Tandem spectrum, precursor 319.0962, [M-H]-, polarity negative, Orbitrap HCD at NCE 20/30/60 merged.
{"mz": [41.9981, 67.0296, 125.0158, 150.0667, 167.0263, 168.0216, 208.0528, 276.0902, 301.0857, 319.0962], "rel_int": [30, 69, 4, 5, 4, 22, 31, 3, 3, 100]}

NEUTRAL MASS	320.1040
PRECURSOR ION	C15H16ClN4O2-
FRAGMENTS	208.0528 C11H11ClNO-, 67.0296 C3H3N2-, 41.9981 CNO-
DIAGNOSTIC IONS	41.9981 = cyanate
FORMULA	C15H17ClN4O2
RDBE	9
GROUPS	amide; benzene ring; pyrazole; aryl chloride
SMILES	Cc1cc(C(=O)NC(C)(Cn2cccn2)C(N)=O)ccc1Cl
